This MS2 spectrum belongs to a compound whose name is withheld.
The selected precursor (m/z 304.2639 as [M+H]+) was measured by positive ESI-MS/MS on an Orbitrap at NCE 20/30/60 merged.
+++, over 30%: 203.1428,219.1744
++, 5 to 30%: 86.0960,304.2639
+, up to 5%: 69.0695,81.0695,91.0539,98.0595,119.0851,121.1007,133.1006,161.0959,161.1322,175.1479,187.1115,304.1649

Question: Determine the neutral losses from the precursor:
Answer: C5H11N (piperidine) to 219.1744
Question: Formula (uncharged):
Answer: C20H33NO
Question: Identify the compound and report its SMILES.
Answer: CC(C)(C)c1cc(CN2CCCCC2)cc(C(C)(C)C)c1O
